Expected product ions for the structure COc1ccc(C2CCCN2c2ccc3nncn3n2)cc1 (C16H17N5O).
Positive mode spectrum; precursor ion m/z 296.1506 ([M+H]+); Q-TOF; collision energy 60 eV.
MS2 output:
121.0511 100 C5H5N4+
91.0548 17 C7H7+
131.0496 14 C9H7O+
94.0405 11
115.0545 9 C9H7+
128.0622 9 C10H8+
103.0548 8 C8H7+
77.0392 7 C6H5+
